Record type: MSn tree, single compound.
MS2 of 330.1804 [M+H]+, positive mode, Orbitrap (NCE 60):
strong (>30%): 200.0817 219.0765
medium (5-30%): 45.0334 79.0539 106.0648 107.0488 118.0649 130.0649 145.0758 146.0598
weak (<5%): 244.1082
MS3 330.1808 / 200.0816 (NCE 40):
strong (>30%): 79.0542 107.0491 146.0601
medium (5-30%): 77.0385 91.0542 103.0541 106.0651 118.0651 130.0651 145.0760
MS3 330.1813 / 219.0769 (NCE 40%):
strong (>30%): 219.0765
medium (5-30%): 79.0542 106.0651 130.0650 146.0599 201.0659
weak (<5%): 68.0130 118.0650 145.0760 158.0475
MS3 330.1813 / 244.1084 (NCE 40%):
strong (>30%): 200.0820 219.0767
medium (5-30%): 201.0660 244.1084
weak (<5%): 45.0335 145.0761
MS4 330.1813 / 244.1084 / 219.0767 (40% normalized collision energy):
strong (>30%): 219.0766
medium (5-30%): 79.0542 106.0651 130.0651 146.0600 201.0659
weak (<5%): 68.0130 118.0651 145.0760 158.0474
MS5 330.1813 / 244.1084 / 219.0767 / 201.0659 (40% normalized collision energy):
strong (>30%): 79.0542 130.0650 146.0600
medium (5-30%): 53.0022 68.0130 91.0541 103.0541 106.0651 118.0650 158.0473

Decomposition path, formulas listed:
C18H24N3O3+, minus C7H14O2 gives C11H10N3O+
C18H24N3O3+, minus C7H13N gives C11H11N2O3+
C18H24N3O3+, minus C5H10O gives C13H14N3O2+
Question: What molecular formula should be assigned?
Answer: C18H23N3O3
Question: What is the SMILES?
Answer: CCC1(C)COCCN1C(=O)c1cc(=O)n(-c2ccc(C)cc2)[nH]1
